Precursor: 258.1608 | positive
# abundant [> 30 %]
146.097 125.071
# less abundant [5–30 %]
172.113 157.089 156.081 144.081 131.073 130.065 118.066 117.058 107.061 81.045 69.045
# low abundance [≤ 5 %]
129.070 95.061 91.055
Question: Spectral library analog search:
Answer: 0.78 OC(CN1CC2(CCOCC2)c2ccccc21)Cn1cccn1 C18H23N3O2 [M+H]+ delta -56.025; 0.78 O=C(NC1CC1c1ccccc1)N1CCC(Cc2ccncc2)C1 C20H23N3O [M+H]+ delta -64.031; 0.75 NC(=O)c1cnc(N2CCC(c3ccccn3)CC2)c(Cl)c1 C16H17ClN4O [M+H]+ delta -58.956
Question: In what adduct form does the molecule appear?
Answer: [M+H]+
Question: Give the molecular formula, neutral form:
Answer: C15H19N3O
Question: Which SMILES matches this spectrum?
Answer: CC1CN(CC(O)Cn2cccn2)c2ccccc21
Question: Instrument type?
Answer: Bruker timsTOF Pro 2
Question: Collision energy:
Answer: 40 eV
Question: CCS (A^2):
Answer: 156.4
